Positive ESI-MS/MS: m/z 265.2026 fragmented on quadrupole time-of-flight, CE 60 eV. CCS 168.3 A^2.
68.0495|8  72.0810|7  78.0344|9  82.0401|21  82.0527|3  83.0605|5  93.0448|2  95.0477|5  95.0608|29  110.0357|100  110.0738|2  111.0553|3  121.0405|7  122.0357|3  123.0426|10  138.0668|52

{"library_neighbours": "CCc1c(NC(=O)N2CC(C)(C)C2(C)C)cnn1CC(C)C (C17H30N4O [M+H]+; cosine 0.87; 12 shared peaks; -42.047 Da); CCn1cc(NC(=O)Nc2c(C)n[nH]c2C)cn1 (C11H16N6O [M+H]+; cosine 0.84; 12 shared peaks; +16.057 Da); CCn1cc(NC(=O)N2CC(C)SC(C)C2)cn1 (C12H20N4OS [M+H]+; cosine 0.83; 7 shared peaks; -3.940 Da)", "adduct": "[M+H]+", "formula": "C14H24N4O", "smiles": "C=C(C)CNC(=O)Nc1cnn(CC(C)C)c1CC"}
